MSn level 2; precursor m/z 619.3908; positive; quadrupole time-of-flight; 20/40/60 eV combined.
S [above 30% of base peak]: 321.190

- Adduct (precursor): [2M+Na]+
- So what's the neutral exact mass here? 298.2005
- What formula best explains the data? C14H26N4O3
